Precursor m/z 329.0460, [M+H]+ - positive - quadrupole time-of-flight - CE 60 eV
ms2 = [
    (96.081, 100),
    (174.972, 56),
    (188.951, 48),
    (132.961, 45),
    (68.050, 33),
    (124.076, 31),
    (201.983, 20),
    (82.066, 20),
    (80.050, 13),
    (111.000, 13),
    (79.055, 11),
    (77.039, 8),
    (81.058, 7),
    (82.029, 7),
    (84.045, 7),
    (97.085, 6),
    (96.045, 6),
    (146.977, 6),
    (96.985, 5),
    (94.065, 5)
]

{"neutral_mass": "328.0381", "precursor_ion": "C14H15Cl2N2O3+", "fragments": "201.983 C8H6Cl2NO+, 188.951 C7H3Cl2O2+, 174.972 C7H5Cl2O+, 132.961 C5H3Cl2+, 124.076 C7H10NO+, 96.081 C6H10N+, 82.066 C5H8N+, 68.050 C4H6N+", "diagnostic_ions": "77.039 = phenyl", "formula": "C14H14Cl2N2O3", "rdbe": "8", "groups": "amide, lactam, phenol, benzene ring, aryl chloride", "smiles": "O=C(NC1CC(=O)N(C2CC2)C1)c1c(O)cc(Cl)cc1Cl", "name": "2,4-dichloro-N-(1-cyclopropyl-5-oxopyrrolidin-3-yl)-6-hydroxybenzamide"}
